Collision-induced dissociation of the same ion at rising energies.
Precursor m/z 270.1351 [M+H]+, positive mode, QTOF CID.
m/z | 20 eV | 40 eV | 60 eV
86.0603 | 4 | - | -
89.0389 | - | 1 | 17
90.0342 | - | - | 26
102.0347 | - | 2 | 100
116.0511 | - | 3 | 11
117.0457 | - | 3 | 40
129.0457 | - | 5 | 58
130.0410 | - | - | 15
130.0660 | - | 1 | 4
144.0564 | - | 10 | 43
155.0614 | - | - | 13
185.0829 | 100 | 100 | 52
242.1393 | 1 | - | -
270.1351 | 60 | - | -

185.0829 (C10H9N4+) dominates at low energy and 102.0347 (C7H4N+) at high energy.
Q: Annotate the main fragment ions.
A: 185.0829 C10H9N4+; 130.0410 C7H4N3+; 102.0347 C7H4N+
Q: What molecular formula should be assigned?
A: C14H15N5O
Q: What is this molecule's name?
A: 2-[3-(3-cyanophenyl)-5-methyl-4H-1,2,4-triazol-4-yl]butanamide
Q: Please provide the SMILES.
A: c1(C)nnc(-c2cccc(C#N)c2)n1C(CC)C(N)=O
